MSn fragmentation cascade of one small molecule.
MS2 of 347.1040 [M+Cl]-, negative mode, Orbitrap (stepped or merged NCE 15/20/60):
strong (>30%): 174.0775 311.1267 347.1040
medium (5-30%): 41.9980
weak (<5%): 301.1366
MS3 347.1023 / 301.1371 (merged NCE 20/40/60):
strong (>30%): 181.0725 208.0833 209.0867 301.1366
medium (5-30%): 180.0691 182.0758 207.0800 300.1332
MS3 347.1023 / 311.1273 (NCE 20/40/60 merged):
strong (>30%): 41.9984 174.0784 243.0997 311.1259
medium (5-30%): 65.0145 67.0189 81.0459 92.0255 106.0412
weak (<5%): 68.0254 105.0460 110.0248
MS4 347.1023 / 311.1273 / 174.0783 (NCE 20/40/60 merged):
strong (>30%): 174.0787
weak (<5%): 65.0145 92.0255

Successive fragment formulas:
C15H16ClN6O2-, minus ClH gives C15H15N6O2-, minus C7H7NO2 gives C8H8N5-
- Neutral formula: C15H16N6O2
- SMILES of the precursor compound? Cc1nccn1-c1cc(NCCNC(=O)c2ccco2)ncn1
